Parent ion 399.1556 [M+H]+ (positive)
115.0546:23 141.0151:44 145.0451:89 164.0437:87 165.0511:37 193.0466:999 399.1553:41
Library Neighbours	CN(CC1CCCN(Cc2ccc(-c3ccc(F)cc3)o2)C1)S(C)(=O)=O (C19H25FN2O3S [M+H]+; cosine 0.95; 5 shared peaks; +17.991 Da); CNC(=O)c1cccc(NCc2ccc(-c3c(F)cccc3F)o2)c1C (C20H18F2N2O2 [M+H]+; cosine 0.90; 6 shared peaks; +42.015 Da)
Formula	C19H24F2N2O3S
Smiles	CN(CC1CCCN(Cc2ccc(-c3cccc(F)c3F)o2)C1)S(C)(=O)=O
Instrument	Bruker timsTOF Pro 2
Collision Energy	stepped 20/40/60 eV
Ccs	189.8
